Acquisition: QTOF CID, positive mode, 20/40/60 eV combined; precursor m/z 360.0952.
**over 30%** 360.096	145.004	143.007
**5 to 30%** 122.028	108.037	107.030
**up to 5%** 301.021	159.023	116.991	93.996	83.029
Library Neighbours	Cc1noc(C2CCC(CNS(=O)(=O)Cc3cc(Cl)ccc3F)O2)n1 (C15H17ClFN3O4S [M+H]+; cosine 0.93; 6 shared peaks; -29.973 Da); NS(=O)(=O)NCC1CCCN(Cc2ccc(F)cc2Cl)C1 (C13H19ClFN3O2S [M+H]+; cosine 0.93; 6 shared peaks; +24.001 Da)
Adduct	[M+H]+
Formula	C15H19ClFN3O2S
Fragments	143.007 C7H5ClF+, 122.028 C3H8NO2S+, 108.037 C7H5F+, 107.030 C7H4F+
Groups	sulfonamide; benzene ring; pyrazole; aryl fluoride; aryl chloride
Smiles	CCN(C)S(=O)(=O)c1c(C)nn(Cc2cc(F)ccc2Cl)c1C
